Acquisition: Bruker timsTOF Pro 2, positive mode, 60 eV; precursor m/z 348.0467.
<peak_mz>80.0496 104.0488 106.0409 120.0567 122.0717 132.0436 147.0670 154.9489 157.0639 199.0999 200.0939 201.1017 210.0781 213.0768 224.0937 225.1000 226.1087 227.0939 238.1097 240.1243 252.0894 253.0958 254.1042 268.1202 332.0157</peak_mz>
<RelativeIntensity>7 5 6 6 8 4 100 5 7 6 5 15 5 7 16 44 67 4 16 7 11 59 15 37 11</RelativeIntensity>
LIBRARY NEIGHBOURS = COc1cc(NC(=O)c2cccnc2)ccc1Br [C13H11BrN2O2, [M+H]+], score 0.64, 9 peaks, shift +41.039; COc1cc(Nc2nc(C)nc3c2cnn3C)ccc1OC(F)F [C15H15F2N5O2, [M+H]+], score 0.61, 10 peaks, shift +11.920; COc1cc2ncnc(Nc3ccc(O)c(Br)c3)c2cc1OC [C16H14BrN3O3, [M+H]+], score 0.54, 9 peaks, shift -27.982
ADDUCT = [M+H]+
NEUTRAL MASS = 347.0382
FORMULA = C14H14BrN5O
FRAGMENTS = 268.1202 C14H14N5O+; 254.1042 C13H12N5O+; 253.0958 C13H11N5O+; 252.0894 C13H10N5O+; 238.1097 C13H12N5+; 226.1087 C12H12N5+; 224.0937 C12H10N5+; 147.0670 C7H7N4+
GROUPS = methoxy; aniline nitrogen; benzene ring; pyrazole; pyrimidine; aryl bromide
SMILES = COc1cc(Nc2nc(C)nc3c2cnn3C)ccc1Br
NAME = N-(4-bromo-3-methoxyphenyl)-1,6-dimethyl-1H-pyrazolo[3,4-d]pyrimidin-4-amine
